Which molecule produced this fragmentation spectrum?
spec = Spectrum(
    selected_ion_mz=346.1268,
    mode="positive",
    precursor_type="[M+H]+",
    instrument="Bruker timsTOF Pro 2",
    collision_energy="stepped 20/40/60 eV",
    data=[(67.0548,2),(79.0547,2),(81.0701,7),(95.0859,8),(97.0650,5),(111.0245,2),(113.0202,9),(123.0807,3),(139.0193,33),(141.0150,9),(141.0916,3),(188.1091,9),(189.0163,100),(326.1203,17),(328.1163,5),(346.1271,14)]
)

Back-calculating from [M+H]+, 346.1268 - 1.0073 yields a neutral mass of 345.1195 Da.
Taking C16H18F3NO4 from the 69 candidates at 10 ppm (+2.1 ppm error, RDBE 7).
So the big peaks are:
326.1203 C16H18F2NO4+, loss of hydrogen fluoride (FH)
189.0163 C8H4F3O2+, loss of C8H15NO2
141.0150 C7H3F2O+, loss of C9H16FNO3
139.0193 C7H4FO2+, loss of C9H15F2NO2
113.0202 C6H3F2+, loss of C10H16FNO4
Which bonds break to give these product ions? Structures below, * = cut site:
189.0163 *C(=O)c1ccc(F)cc1OC(F)F
139.0193 *Oc1cc(F)ccc1C(*)=O
Result: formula C16H18F3NO4, SMILES O=C(O)CCC1CCCN(C(=O)c2ccc(F)cc2OC(F)F)C1
